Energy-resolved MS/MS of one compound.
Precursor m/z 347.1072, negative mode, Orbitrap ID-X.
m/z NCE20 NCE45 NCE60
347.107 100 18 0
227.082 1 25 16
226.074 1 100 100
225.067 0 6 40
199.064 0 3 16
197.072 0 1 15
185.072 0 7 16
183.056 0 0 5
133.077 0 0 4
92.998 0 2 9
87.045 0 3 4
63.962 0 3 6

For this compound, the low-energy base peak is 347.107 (C17H19N2O4S-) and the high-energy base peak is 226.074 (C13H10N2O2-).
How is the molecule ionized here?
[M-H]-
Q: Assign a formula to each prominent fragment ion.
227.082 C13H11N2O2-; 226.074 C13H10N2O2-; 225.067 C13H9N2O2-; 199.064 C12H9NO2-; 197.072 C12H9N2O-; 185.072 C11H9N2O-
MolecularFormula:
C17H20N2O4S
Structure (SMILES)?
CC(C)CS(=O)(=O)Nc1ccc2c(c1)N(C(=O)c1ccco1)CC2
